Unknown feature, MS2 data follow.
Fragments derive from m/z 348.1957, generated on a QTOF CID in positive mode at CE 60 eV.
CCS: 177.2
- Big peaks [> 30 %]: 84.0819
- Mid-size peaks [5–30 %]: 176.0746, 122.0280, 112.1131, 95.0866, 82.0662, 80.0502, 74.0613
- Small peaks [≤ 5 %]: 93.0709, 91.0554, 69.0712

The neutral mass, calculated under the [M+H]+ assumption, is 348.1957 - 1.0073 = 347.1884 Da.
33 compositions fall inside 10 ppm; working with C15H29N3O4S (+1.6 ppm; RDBE 3).
Identify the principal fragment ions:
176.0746 C7H14NO2S+, loss of C8H16N2O2
122.0280 C3H8NO2S+, loss of C12H22N2O2
112.1131 C7H14N+, loss of C8H16N2O4S
95.0866 C7H11+, loss of C8H19N3O4S
84.0819 C5H10N+, loss of C10H20N2O4S; tetrahydropyridinium (piperidine type)
82.0662 C5H8N+, loss of C10H22N2O4S
80.0502 C5H6N+, loss of C10H24N2O4S
74.0613 C3H8NO+, loss of C12H22N2O3S
Parts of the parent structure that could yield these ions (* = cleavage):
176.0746 *C1CCN(S(=O)(=O)CC)CC1
84.0819 *C1CCN(*)CC1
82.0662 *C1CCN(*)CC1
80.0502 *C1CCN(*)CC1
Compound: CCS(=O)(=O)N1CCC(NC(=O)NC2CCOC(C)(C)C2)CC1; Formula: C15H29N3O4S
